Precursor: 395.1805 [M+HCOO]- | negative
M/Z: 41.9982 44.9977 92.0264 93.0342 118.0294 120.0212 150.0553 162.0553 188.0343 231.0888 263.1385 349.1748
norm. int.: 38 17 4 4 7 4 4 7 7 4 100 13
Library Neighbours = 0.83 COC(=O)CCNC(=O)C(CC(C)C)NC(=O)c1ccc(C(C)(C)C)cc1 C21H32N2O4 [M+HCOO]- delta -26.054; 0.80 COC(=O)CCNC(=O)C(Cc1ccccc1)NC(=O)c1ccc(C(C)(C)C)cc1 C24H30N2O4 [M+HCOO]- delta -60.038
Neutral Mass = 350.1842
Formula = C18H26N2O5
Neutral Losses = CH2O2 (formic acid from the adduct) to 349.1748
Smiles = COC(=O)CCNC(=O)C(CC(C)C)NC(=O)c1ccc(OC)cc1
Instrument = Orbitrap ID-X, MSn scans merged into one pseudo-MS2
Collision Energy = stepped or merged NCE 15/20/40/60
